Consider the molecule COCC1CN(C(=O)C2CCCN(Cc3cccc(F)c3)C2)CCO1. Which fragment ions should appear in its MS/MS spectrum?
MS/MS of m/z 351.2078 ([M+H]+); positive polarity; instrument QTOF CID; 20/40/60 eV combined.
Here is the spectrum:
351.2084 (100), 109.0450 (95), 192.1188 (38), 220.1135 (23), 152.0872 (7), 83.0292 (5), 132.1019 (2)
Collision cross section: 187.1
